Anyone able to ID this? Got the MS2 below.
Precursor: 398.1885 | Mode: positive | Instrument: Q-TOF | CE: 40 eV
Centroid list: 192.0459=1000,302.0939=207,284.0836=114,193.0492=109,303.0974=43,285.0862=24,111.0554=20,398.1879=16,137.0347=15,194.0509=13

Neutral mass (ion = [M+H]+): 398.1885 - 1.0073 = 397.1812 Da.
86 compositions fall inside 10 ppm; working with C22H24FN3O3 (+2.7 ppm; RDBE 12).
Taking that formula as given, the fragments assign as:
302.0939 C15H13FN3O3+, loss of C7H12
284.0836 C15H11FN3O2+, loss of C7H14O
192.0459 C10H7FNO2+, loss of C12H18N2O
All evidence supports C22H24FN3O3 with the connectivity O=C1CCc2cc(C(=O)Nc3ncccc3OCC3CCCCC3)c(F)cc2N1.
